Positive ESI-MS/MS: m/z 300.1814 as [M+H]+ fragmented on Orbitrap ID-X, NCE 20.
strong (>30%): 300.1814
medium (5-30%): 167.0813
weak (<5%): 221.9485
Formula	C16H21N5O
Rdbe	9
Smiles	O=C(c1cn2c(n1)CCCC2)N1CCC(c2ccn[nH]2)CC1
